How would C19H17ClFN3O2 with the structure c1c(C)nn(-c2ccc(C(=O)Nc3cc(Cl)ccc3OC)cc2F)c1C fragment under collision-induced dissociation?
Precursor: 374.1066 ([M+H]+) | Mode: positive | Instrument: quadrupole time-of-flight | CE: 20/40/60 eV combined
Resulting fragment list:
(374.108,999) C19H18ClFN3O2+
(359.084,34) C18H15ClFN3O2+
(342.081,120) C18H14ClFN3O+
(331.089,80)
(330.081,50) C17H14ClFN3O+
(217.078,518)
(190.091,556) C11H11FN2+
(189.083,80) C11H10FN2+
(169.077,26)
(148.056,83)
CCS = 196.5
